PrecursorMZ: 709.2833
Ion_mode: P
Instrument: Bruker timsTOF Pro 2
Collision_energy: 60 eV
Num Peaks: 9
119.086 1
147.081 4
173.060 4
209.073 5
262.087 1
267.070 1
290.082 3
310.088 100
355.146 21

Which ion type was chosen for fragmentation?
[2M+H]+
Write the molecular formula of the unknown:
C20H19FN2O3
Top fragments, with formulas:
173.060 C11H9O2+
Propose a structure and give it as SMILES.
Cc1c(C(=O)Nc2cc(C(=O)N(C)C)ccc2F)oc2c(C)cccc12
